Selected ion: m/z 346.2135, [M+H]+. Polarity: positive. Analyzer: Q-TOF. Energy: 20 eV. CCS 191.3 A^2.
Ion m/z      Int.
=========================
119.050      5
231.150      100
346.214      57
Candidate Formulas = C16H28FN3O4 (-0.5 ppm), C19H27N3O3 (+2.8 ppm), C13H29F2N3O5 (-3.8 ppm), C12H24FN9O2 (+7.3 ppm), C16H28F5NO (-8.3 ppm); 27 CHNOPSFCl formulas within 10 ppm
Formula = C19H27N3O3
Fragments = 231.150 C14H19N2O+; 119.050 C8H7O+
Smiles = Cc1ccc(C(=O)N2CCN(C(C)C(=O)N3CCOCC3)CC2)cc1
